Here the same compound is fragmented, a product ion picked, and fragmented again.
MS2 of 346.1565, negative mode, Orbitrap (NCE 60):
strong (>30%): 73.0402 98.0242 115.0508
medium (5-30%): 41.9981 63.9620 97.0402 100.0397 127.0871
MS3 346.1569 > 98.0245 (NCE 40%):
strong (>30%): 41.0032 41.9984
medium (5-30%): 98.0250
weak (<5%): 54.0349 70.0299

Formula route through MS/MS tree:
C18H21FN3O3- -(C14H17FN2O)-> C4H4NO2-
1. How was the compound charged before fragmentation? [M-H]-
2. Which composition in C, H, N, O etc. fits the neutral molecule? C18H22FN3O3
3. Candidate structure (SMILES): CC(=O)NC(Cc1c[nH]c2cc(F)ccc12)C(=O)N1CCC(CO)C1
